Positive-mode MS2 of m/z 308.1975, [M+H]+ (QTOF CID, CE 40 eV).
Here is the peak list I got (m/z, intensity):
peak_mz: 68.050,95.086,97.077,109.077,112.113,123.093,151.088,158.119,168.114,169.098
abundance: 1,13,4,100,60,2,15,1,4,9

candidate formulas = C16H25N3O3 (+2.1 ppm), C11H26ClN7O (+4.8 ppm), C16H25F4N (-6.8 ppm), C11H23F2N7O (-9.7 ppm); 14 CHNOPSFCl formulas within 10 ppm
formula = C16H25N3O3
fragments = 168.114 C8H14N3O+, 151.088 C8H11N2O+, 112.113 C7H14N+, 109.077 C6H9N2+, 97.077 C5H9N2+, 95.086 C7H11+
groups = carboxylic acid; amide; pyrazole
smiles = C(=O)(O)C1(NC(=O)CCc2cn(C)nc2C)CCC(C)CC1
